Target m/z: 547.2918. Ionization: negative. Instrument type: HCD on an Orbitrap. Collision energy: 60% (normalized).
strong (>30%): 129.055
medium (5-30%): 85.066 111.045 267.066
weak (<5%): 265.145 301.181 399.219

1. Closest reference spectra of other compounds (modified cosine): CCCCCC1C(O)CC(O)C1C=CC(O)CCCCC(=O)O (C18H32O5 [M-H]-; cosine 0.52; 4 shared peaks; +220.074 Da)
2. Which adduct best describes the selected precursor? [M-H]-
3. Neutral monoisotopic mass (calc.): 548.2985
4. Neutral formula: C30H44O9
5. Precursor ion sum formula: C30H43O9-
6. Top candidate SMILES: CC(CC(=O)CC(C)(O)C1CC(=O)C2(C)C3=C(C(=O)C(O)C12C)C1(C)CCC(O)C(C)(C)C1CC3O)C(=O)O
7. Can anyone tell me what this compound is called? 20-Hydroxylganoderic acid G
8. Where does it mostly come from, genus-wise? Ganoderma
